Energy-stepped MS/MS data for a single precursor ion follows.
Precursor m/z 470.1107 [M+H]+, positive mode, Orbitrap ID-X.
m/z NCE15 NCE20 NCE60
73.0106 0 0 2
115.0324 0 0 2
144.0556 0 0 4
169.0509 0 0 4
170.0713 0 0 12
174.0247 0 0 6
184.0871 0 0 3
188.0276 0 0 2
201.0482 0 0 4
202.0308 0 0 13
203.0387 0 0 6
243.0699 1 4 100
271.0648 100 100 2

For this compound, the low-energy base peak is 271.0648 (C13H11N4OS+) and the high-energy base peak is 243.0699 (C12H11N4S+).
FORMULA: C25H19N5OS2
SMILES: S1c2ccccc2N(C(=O)C(CC)Sc2nnc3c(n2)[nH]c2ccccc23)c2ccccc21
NAME: inauhzin
